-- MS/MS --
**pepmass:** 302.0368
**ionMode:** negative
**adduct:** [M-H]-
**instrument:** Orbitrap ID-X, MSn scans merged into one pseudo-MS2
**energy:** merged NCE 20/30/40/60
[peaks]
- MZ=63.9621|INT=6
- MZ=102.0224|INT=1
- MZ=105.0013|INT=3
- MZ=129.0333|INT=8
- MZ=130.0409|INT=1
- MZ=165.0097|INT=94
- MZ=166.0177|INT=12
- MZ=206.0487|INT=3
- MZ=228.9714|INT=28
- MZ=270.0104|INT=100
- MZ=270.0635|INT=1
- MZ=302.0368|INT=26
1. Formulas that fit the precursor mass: C9H16ClF2N3S2 (-0.5 ppm), C11H14ClN3O3S (-1.2 ppm), C10H11F5NO2P (-2.2 ppm), C8H15ClFN3O4S (-5.0 ppm); 33 CHNOPSFCl formulas within 5 ppm
2. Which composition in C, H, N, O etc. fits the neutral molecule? C11H14ClN3O3S
3. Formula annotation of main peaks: 270.0104 C10H9ClN3O2S-, 166.0177 C7H5ClN3-, 63.9621 O2S-
4. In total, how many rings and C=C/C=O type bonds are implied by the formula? 6
5. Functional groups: methoxy; aniline nitrogen; sulfonamide; benzene ring; pyrazole; aryl chloride
6. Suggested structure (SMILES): COC(C)CS(=O)(=O)Nc1cc(Cl)cc2cn[nH]c12
7. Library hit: N-(5-chloro-1H-indazol-7-yl)-2-methoxypropane-1-sulfonamide
